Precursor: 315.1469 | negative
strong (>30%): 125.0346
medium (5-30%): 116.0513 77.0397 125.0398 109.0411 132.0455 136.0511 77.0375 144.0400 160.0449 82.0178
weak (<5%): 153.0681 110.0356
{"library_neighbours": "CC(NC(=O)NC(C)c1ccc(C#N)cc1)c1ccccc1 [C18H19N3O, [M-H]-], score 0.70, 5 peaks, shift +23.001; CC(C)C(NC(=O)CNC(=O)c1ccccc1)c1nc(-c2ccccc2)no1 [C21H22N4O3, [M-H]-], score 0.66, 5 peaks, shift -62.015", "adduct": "[M-H]-", "formula": "C16H20N4O3", "fragments": "153.0681 C7H9N2O2-; 136.0511 C6H6N3O-; 132.0455 C8H6NO-; 125.0346 C5H5N2O2-; 116.0513 C8H6N-; 110.0356 C4H4N3O-; 82.0178 C3H2N2O-; 77.0397 C6H5-", "groups": "amide, benzene ring", "smiles": "Cc1noc(C(NC(=O)CNC(=O)c2ccccc2)C(C)C)n1", "name": "N-[2-methyl-1-(3-methyl-1,2,4-oxadiazol-5-yl)propyl]-2-(phenylformamido)acetamide", "instrument": "Bruker timsTOF Pro 2", "collision_energy": "60 eV", "ccs": "180.3"}
